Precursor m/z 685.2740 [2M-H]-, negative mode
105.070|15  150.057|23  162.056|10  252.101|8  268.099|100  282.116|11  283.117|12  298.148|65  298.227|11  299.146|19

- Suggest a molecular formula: C19H21NO5
- Proposed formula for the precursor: C38H41N2O10-
- Give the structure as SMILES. COc1ccc(C(NC(=O)c2ccc(C)cc2C)C(=O)O)c(OC)c1
- MS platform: Bruker timsTOF Pro 2
- Which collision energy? 60 eV
- Collision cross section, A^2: 255.8
